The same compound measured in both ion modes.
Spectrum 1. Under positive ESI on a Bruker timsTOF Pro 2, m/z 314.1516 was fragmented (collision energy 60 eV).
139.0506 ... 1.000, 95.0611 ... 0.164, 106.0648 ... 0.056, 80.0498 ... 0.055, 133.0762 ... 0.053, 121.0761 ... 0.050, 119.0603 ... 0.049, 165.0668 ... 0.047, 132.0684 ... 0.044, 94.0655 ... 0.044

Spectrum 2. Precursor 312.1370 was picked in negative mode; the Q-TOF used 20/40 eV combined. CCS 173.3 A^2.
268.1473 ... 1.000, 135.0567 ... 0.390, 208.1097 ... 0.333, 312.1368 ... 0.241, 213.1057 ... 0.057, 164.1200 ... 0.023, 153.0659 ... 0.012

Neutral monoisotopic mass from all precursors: 313.1443 from 314.1516 as [M+H]+; 313.1443 from 312.1370 as [M-H]-.
formula	C14H20FN3O4
fragments	from the [M-H]- precursor, 268.1473 C13H19FN3O2-, 135.0567 C7H7N2O-
smiles	Cn1nc(C2CCCN(C(=O)OCCCF)C2)cc1C(=O)O
name	3-{1-[(3-fluoropropoxy)carbonyl]piperidin-3-yl}-1-methyl-1H-pyrazole-5-carboxylic acid
